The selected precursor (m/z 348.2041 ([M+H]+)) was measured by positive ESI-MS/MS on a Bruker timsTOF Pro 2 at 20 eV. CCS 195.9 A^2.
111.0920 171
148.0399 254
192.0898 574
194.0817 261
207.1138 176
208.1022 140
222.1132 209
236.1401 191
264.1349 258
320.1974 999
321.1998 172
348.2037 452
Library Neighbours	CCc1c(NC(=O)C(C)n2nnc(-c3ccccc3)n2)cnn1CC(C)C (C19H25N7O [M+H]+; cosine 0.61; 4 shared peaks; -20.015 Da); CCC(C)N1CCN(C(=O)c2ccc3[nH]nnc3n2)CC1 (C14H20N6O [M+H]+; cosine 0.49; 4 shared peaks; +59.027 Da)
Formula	C17H25N5O3
Fragments	222.1132 C12H16NO3+, 194.0817 C10H12NO3+, 148.0399 C8H6NO2+
Groups	amide; benzene ring
Smiles	CCOc1ccc(NC(=O)Cn2nnnc2C(C)(C)C)cc1OCC
